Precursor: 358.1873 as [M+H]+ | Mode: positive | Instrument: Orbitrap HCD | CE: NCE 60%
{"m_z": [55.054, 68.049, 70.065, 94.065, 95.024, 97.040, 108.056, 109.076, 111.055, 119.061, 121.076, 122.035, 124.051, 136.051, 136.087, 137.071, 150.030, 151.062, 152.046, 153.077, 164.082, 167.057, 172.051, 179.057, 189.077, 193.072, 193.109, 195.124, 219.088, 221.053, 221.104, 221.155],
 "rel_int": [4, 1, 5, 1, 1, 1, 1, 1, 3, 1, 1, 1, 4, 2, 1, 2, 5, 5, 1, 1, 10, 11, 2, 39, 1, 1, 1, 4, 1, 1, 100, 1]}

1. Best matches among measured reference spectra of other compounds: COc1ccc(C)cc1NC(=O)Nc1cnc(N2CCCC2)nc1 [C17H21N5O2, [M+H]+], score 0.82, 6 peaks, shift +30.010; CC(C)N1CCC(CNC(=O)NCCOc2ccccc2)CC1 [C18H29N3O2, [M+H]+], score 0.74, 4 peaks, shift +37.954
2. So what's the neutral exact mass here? 357.1801
3. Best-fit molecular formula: C18H23N5O3
4. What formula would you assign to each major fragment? 221.104 C10H13N4O2+, 179.057 C7H7N4O2+, 167.057 C6H7N4O2+, 164.082 C8H10N3O+, 151.062 C6H7N4O+
5. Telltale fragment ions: 70.065 = pyrrolinium (proline/pyrrolidine immonium)
6. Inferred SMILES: c1(N2CCCC2)nc(OC)ncc1NC(=O)Nc1ccc(OC)cc1C
